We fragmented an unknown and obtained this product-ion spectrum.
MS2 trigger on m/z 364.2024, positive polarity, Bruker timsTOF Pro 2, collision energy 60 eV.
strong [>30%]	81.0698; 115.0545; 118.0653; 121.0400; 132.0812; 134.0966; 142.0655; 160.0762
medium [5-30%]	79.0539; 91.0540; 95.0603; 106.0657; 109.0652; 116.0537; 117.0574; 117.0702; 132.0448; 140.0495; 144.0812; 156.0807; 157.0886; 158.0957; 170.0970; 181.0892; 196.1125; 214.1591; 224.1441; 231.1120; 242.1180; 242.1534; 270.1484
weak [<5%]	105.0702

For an [M+H]+ ion, the uncharged species has mass 364.2024 - 1.0073 = 363.1951 Da.
44 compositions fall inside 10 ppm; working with C22H25N3O2 (+1.2 ppm; RDBE 12).
Interpreting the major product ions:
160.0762 C10H10NO+, loss of C12H16N2O
142.0655 C10H8N+, loss of C12H18N2O2
132.0812 C9H10N+, loss of C13H16N2O2
121.0400 C6H5N2O+, loss of C16H21NO
81.0698 C6H9+, loss of C16H17N3O2
Fragmentation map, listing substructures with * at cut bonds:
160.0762 *C(=O)N1c2ccccc2CC1C
132.0812 *N1c2ccccc2CC1C
121.0400 *C(=O)Nc1ccncc1
81.0698 *C1CCCCC1*
Output: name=2-(2-methyl-2,3-dihydro-1H-indole-1-carbonyl)-N-(pyridin-4-yl)cyclohexane-1-carboxamide; formula=C22H25N3O2; smiles=CC1Cc2ccccc2N1C(=O)C1CCCCC1C(=O)Nc1ccncc1
